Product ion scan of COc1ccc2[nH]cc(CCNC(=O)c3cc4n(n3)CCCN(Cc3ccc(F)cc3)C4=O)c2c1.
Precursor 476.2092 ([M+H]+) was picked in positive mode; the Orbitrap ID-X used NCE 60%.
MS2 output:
{"mz_values": [109.045, 131.073, 142.065, 143.073, 144.081, 159.068, 174.091, 286.099, 304.110], "intensity_values": [40, 62, 21, 111, 33, 353, 1000, 45, 107], "annotation": ["C7H6F+", "", "C10H8N+", "", "C10H10N+", "", "C11H12NO+", "C15H13FN3O2+", ""]}
